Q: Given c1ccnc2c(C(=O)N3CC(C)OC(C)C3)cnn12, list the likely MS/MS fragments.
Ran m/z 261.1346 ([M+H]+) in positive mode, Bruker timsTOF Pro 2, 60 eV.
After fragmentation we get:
# s, > 30 %
91.0298,118.0408,146.0358
# m, 5–30 %
79.0300
